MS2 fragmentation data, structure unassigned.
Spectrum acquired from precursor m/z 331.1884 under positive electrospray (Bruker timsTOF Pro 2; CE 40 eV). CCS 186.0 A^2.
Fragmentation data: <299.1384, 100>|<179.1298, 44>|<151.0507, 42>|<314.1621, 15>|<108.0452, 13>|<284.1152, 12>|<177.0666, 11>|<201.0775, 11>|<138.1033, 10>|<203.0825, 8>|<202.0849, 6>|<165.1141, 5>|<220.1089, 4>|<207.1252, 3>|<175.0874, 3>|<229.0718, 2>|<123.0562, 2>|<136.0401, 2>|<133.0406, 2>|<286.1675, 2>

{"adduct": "[M+H]+", "formula": "C16H22N6O2", "smiles": "CC(C)c1nnc2n1CCN(C(=O)c1cc(C(N)=O)cn1C)C2C"}
